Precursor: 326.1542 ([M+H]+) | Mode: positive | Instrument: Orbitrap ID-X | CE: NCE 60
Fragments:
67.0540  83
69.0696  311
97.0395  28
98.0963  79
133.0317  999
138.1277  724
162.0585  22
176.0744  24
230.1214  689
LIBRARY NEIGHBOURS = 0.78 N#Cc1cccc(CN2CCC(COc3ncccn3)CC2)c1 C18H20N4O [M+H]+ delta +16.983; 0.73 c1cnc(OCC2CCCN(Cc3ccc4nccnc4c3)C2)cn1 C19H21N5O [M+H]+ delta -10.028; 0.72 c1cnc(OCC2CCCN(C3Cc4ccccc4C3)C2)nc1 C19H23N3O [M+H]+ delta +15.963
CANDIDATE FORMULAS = C12H24FN3O4S (-0.7 ppm), C15H23N3O3S (+2.8 ppm), C13H25F2N3S2 (+3.5 ppm), C12H22ClF2N5O (-3.6 ppm), C13H25FNO5P (+4.6 ppm); 19 CHNOPSFCl formulas within 5 ppm
FORMULA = C15H23N3O3S
PRECURSOR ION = C15H24N3O3S+
FRAGMENTS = 230.1214 C11H20NO2S+, 138.1277 C9H16N+, 133.0317 C5H9O2S+, 69.0696 C5H9+, 67.0540 C5H7+
SMILES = O=S1(=O)CCC(CN2CCC(COc3ncccn3)CC2)C1
